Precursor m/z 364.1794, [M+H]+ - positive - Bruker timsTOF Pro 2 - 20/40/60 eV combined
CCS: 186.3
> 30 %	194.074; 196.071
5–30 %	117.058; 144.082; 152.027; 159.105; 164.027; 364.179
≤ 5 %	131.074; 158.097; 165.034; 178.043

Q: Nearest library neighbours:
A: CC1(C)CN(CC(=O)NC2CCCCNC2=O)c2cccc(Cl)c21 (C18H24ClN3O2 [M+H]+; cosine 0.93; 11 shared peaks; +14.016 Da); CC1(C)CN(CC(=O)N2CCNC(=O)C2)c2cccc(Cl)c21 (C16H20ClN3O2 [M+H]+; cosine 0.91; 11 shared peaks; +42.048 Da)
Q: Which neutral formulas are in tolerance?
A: C19H26ClN3O2 (+2.1 ppm), C17H31ClNO3P (-2.4 ppm), C25H21N3 (-3.9 ppm), C13H26F4N3O2P (+6.2 ppm); 54 CHNOPSFCl formulas within 10 ppm
Q: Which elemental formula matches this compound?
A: C19H26ClN3O2
Q: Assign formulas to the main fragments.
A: 194.074 C11H13ClN+; 159.105 C11H13N+; 152.027 C8H7ClN+; 144.082 C10H10N+; 117.058 C8H7N+
Q: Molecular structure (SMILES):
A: CC(=O)NC1CCCN(C(=O)CN2CC(C)(C)c3c(Cl)cccc32)C1
